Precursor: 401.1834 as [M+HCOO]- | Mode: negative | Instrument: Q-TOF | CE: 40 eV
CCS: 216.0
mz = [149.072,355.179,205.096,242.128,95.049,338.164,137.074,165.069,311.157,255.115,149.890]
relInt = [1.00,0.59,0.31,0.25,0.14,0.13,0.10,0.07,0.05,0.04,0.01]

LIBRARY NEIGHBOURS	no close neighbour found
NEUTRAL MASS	356.1848
FORMULA	C19H24N4O3
PRECURSOR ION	C20H25N4O5-
NEUTRAL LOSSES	CH2O2 (formic acid from the adduct) to 355.179
SMILES	O=C(NCC1CC(c2nc(C3CC3)no2)CC1O)c1cccn1C1CC1
